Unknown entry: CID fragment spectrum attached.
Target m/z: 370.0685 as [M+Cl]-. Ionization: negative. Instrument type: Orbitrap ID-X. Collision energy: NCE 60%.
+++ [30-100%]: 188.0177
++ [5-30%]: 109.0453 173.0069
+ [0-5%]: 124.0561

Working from [M+Cl]-: M = 370.0685 - 34.9694 = 335.0991 Da.
Taking C17H18FNO3S from the 34 candidates at 5 ppm (-0.1 ppm error, RDBE 9).
Fragment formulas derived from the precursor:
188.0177 C10H6NOS-, loss of C7H12ClFO2
109.0453 C7H6F-, loss of C10H12ClNO3S
For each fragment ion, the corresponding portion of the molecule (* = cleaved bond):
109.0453 *c1ccc(F)cc1C
The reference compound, Fc1ccc(S(=O)(=O)NCC2(O)Cc3ccccc3C2)c(C)c1, has the formula C17H18FNO3S.
Similar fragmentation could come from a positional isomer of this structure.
